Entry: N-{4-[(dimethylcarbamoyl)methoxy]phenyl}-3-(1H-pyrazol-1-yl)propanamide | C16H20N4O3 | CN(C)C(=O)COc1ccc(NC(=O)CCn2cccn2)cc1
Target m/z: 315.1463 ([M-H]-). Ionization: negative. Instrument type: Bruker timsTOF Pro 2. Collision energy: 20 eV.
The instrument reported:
+++ (over 30%): 229.086. ++ (5 to 30%): 134.024 [C7H4NO2-]. + (up to 5%): 315.145 [C16H19N4O3-].
